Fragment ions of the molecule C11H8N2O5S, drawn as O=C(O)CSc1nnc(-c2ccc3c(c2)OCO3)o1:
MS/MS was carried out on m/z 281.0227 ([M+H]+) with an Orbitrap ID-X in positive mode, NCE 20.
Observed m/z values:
148.039|0.25
149.023|0.35
179.003|0.31
189.029|0.25 [C9H5N2O3+]
203.045|0.51
235.017|0.27 [C10H7N2O3S+]
263.012|0.15 [C11H7N2O4S+]
281.022|1.00 [C11H9N2O5S+]
